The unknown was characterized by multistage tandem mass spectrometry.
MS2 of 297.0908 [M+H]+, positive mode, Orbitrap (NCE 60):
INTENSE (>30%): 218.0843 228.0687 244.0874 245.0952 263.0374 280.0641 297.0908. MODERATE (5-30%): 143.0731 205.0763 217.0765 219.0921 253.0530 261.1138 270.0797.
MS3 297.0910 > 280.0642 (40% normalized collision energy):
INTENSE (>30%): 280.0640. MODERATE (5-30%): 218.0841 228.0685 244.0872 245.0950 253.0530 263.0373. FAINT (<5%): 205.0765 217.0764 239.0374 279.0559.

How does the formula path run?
C16H14ClN4+ -(H3N)-> C16H11ClN3+
- Composition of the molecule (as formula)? C16H13ClN4
- What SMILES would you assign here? c1(-c2ccc(N)nc2)cnc(N)c(-c2ccc(Cl)cc2)c1
